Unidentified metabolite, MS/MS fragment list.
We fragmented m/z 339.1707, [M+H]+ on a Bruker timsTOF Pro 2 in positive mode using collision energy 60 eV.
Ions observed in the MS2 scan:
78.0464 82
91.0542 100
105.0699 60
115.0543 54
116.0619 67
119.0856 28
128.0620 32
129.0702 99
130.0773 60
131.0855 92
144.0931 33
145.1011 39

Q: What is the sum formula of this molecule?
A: C20H22N2O3
Q: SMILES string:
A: Cc1cc(C)cc(C2(C(=O)NCc3ccc([N+](=O)[O-])cc3)CCC2)c1
Q: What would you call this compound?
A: 1-(3,5-dimethylphenyl)-N-[(4-nitrophenyl)methyl]cyclobutane-1-carboxamide
